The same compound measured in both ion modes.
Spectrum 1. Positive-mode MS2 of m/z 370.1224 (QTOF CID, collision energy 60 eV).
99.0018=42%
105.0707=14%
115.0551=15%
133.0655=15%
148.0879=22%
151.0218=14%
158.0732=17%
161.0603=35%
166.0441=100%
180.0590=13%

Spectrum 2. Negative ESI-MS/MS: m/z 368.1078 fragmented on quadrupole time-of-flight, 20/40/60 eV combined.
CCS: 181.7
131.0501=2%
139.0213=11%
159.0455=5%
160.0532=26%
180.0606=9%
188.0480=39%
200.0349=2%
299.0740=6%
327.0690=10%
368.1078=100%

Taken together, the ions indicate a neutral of 369.1151 from 370.1224 as [M+H]+; 369.1151 from 368.1078 as [M-H]-.
- State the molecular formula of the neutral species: C19H19N3O3S
- Determine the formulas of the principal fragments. from the [M-H]- precursor, 327.0690 C16H13N3O3S-; 180.0606 C8H10N3S-; 159.0455 C10H7O2-
- What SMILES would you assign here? C=CCn1c(SCc2cc(=O)oc3c(C)c(O)ccc23)nnc1C1CC1
